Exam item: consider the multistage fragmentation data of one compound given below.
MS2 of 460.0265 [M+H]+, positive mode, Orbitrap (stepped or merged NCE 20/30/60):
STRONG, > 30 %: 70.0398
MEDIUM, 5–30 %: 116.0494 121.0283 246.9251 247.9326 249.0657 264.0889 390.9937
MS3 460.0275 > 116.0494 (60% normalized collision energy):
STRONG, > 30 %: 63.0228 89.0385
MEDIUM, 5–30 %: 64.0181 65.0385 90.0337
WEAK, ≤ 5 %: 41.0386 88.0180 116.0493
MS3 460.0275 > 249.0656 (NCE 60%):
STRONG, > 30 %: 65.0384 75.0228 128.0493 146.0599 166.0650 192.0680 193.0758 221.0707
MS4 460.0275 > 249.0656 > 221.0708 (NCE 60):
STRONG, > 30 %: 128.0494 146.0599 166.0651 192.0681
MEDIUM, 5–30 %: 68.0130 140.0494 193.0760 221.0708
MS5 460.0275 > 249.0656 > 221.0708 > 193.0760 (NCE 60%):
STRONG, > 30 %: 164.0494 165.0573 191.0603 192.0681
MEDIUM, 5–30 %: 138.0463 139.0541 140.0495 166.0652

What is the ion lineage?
C18H15IN5O2+ -(C10H9IN4O2)-> C8H6N+
{"formula": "C18H14IN5O2", "smiles": "COc1cc(C=Nn2cnnc2)cc(I)c1OCc1ccccc1C#N", "name": "2-({2-iodo-6-methoxy-4-[(E)-(4H-1,2,4-triazol-4-ylimino)methyl]phenoxy}methyl)benzonitrile"}
